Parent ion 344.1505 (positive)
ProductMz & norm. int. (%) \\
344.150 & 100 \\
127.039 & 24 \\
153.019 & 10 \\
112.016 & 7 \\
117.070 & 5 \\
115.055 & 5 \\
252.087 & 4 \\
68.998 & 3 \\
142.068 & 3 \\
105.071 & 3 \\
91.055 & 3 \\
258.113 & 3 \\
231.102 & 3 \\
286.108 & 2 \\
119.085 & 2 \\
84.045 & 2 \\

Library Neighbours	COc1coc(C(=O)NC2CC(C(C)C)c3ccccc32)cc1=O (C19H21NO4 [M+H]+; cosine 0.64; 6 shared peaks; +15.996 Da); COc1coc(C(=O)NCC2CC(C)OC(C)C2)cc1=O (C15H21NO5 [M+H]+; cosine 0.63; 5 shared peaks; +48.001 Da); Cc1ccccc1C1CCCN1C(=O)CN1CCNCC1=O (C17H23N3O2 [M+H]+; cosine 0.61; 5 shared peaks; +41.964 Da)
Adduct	[M+H]+
Formula	C19H21NO5
Groups	amide, methoxy, benzene ring, morpholine
Smiles	COc1coc(C(=O)N2CC(c3ccccc3C)OCC2C)cc1=O
Instrument	Bruker timsTOF Pro 2
Collision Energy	stepped 20/40/60 eV
Ccs	174.9
